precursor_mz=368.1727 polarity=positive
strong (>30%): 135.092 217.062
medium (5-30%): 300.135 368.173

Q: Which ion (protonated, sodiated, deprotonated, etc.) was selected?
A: [M+H]+
Q: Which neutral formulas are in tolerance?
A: C11H23ClFN9O2 (+1.9 ppm), C19H21N5O3 (+2.7 ppm), C13H23F2N5O5 (-3.5 ppm), C15H27ClFN3O4 (-5.4 ppm), C17H20F3N5O (+9.3 ppm); 55 CHNOPSFCl formulas within 10 ppm
Q: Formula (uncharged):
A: C19H21N5O3
Q: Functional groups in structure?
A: amide, benzene ring, piperidine, pyrazole
Q: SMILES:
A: Cc1nc(COc2cccc(C(=O)N3CCCCC3c3cn[nH]c3)c2)no1
Q: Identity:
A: 1-{3-[(5-methyl-1,2,4-oxadiazol-3-yl)methoxy]benzoyl}-2-(1H-pyrazol-4-yl)piperidine
Q: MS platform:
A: Bruker timsTOF Pro 2
Q: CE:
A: 20 eV
Q: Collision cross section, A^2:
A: 188.7
